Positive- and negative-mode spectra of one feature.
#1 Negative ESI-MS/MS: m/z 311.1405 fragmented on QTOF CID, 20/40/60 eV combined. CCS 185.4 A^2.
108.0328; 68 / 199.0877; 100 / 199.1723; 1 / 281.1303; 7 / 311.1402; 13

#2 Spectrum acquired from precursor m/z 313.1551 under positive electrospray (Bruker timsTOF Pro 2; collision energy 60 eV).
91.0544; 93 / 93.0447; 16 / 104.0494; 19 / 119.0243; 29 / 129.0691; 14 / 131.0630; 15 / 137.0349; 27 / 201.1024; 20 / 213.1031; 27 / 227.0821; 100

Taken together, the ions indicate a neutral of 312.1478 from 311.1405 as [M-H]-; 312.1478 from 313.1551 as [M+H]+.
{"formula": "C18H20N2O3", "fragments": "from the [M+H]+ precursor, 227.0821 C13H11N2O2+, 213.1031 C13H13N2O+, 137.0349 C6H5N2O2+, 119.0243 C6H3N2O+, 91.0544 C7H7+", "smiles": "Cc1ccc(Oc2ccc(NC(=O)C3(CO)CCC3)cn2)cc1", "name": "1-(hydroxymethyl)-N-[6-(4-methylphenoxy)pyridin-3-yl]cyclobutane-1-carboxamide"}
